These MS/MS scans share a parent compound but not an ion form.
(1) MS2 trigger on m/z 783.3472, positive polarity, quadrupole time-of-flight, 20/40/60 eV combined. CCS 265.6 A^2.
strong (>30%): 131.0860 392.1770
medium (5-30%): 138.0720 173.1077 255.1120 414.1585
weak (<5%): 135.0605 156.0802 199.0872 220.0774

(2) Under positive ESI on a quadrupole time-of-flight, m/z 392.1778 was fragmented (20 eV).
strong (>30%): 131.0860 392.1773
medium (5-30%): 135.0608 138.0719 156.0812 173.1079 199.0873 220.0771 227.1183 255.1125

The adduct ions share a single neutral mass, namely 391.1700 from 783.3472 as [2M+H]+; 391.1705 from 392.1778 as [M+H]+.
{"formula": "C23H22FN3O2", "fragments": "from the [M+H]+ precursor, 255.1125 C15H15N2O2+; 156.0812 C11H10N+; 138.0719 C8H9FN+; 135.0608 C9H8F+; 131.0860 C10H11+", "smiles": "CN1C(=O)CC(c2nc(C3CCCc4ccccc43)no2)C1c1ccc(F)cc1"}
